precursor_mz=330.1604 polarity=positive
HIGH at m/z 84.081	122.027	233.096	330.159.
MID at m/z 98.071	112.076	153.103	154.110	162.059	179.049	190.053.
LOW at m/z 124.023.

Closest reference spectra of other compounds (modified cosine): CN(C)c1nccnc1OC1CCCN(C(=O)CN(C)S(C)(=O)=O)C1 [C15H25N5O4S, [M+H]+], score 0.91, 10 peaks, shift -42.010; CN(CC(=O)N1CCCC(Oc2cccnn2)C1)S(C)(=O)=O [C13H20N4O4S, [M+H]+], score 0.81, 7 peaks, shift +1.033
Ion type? [M+H]+
So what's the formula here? C13H23N5O3S
Can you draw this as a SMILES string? Cc1nc(C)n(C2CCCN(C(=O)CN(C)S(C)(=O)=O)C2)n1
Can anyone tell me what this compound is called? N-{2-[3-(3,5-dimethyl-1H-1,2,4-triazol-1-yl)piperidin-1-yl]-2-oxoethyl}-N-methylmethanesulfonamide
Which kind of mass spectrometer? Bruker timsTOF Pro 2
CE: stepped 20/40/60 eV
CCS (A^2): 165.8
